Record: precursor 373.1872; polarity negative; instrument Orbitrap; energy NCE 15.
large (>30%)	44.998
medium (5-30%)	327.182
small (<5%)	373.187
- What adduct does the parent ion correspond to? [M+HCOO]-
- Anyone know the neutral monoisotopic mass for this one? 328.1899
- Formula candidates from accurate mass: C10H28N6O4S (-0.8 ppm), C17H28O6 (+1.2 ppm), C18H24N4O2 (-2.8 ppm), C9H26FN8O2P (-3.2 ppm), C11H24N10S (-4.9 ppm); 17 CHNOPSFCl formulas within 5 ppm
- Empirical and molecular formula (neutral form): C18H24N4O2
- What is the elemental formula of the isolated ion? C19H25N4O4-
- Determine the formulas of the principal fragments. 327.182 C18H23N4O2-
- Inferred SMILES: O=C(NCCCc1ccccc1)Nc1cnn(C2CCOCC2)c1
